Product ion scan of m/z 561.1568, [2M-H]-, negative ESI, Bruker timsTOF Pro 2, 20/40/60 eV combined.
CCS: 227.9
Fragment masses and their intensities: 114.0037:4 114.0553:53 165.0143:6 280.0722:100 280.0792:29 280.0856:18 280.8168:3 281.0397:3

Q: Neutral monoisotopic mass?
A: 281.0819
Q: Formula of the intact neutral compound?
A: C14H16ClNO3
Q: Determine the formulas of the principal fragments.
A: 280.0722 C14H15ClNO3-, 114.0553 C5H8NO2-
Q: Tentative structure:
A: O=C(O)C1CCCN1C(=O)CCc1cccc(Cl)c1
